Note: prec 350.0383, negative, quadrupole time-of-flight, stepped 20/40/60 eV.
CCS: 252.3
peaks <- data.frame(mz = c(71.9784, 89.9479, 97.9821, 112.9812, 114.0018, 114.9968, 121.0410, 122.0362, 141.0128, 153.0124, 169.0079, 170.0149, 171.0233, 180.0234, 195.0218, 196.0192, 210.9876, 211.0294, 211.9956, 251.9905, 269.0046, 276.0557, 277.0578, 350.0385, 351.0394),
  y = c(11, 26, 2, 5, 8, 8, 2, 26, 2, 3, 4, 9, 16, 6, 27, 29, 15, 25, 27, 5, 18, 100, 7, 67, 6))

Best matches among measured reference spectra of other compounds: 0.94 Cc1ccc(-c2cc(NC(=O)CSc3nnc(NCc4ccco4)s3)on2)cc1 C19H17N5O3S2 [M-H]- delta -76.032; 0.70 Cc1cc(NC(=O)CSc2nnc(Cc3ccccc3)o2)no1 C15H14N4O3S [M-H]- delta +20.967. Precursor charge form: [M-H]-. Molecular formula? C13H13N5O3S2. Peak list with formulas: 211.9956 C7H6N3OS2-, 180.0234 C7H6N3OS-, 171.0233 C6H7N2O2S-. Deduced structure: c1(NCc2ccco2)nnc(SCC(=O)Nc2cc(C)no2)s1.
